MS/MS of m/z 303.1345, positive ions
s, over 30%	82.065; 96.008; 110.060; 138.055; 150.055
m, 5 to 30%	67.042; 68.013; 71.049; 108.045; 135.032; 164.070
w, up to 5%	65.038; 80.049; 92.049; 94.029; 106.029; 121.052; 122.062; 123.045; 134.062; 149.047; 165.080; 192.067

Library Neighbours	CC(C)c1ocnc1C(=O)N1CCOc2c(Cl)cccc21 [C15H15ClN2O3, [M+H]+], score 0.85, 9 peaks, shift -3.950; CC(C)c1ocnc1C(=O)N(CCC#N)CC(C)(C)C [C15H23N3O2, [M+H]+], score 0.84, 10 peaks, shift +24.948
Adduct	[M+H]+
Neutral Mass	302.1267
Formula	C16H18N2O4
Precursor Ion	C16H19N2O4+
Smiles	COc1ccc2c(c1)N(C(=O)c1ncoc1C(C)C)CCO2
Instrument	Bruker timsTOF Pro 2
Collision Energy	60 eV
Ccs	163.2
